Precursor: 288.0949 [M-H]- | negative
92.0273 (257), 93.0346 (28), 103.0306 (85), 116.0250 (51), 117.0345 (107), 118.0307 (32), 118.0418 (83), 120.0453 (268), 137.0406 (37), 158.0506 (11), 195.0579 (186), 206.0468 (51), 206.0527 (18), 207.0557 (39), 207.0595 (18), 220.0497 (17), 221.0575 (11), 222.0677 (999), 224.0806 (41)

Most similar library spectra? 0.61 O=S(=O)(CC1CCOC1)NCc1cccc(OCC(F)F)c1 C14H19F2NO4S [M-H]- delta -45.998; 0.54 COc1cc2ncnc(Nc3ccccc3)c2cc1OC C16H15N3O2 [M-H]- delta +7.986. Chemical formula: C15H13F2N3O. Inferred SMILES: N#Cc1ccnc(NCc2cccc(OCC(F)F)c2)c1. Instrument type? Bruker timsTOF Pro 2. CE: 40 eV. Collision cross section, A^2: 167.6.
